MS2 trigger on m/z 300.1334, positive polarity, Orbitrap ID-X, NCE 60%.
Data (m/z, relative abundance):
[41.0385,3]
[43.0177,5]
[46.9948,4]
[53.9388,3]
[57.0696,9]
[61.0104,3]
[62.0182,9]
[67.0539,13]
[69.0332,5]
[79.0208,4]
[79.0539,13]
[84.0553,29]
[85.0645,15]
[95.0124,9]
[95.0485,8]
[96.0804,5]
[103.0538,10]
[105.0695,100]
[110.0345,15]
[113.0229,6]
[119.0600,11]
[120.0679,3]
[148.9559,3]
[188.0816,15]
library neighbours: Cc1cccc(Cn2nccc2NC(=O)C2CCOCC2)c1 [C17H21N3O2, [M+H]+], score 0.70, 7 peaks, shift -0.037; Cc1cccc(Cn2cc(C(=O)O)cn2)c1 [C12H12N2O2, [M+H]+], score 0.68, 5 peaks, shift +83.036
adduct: [M+H]+
formula: C16H17N3O3
fragments: 188.0816 C10H10N3O+, 110.0345 C4H4N3O+, 105.0695 C8H9+, 84.0553 C3H6N3+, 79.0539 C6H7+
smiles: CC(c1ccccc1)n1ccc(NC(=O)C2(C(=O)O)CC2)n1
